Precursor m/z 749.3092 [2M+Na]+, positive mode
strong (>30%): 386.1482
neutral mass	363.1594
formula	C18H22FN3O4
instrument	Bruker timsTOF Pro 2
collision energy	40 eV
ccs	266.1
